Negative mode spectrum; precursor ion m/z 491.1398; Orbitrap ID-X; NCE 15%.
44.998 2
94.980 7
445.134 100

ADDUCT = [M+HCOO]-
CANDIDATE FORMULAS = C14H27ClN4O10 (+0.1 ppm), C17H29Cl2F5O3 (+0.5 ppm), C19H25F2N2O6P (-0.5 ppm), C24H22N4O3S (+0.8 ppm); 133 CHNOPSFCl formulas within 5 ppm
FORMULA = C24H22N4O3S
FRAGMENTS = 445.134 C24H21N4O3S-
SMILES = CCN1C(=O)c2cccnc2Sc2cc(CNC(=O)c3ccc(NC(C)=O)cc3)ccc21
NAME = 4-ACETAMIDO-N-[(6-ETHYL-5-OXO-5,6-DIHYDROPYRIDO[2,3-B][1,5]BENZOTHIAZEPIN-9-YL)METHYL]BENZAMIDE
